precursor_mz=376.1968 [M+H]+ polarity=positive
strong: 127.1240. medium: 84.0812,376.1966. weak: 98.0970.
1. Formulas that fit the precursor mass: C19H26FN5S (+0.6 ppm), C17H28F2N3O2P (+2.1 ppm), C16H24F3N5O2 (+3.5 ppm), C12H31FN5O3PS (+6.9 ppm); 56 CHNOPSFCl formulas within 10 ppm
2. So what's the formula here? C16H24F3N5O2
3. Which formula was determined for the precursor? C16H25F3N5O2+
4. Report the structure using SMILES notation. Cc1noc(C2(C(F)(F)F)CCN(C(=O)C(C)(C)N3CCNCC3)C2)n1
5. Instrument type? Bruker timsTOF Pro 2
6. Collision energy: 20/40/60 eV combined
7. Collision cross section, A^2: 184.0
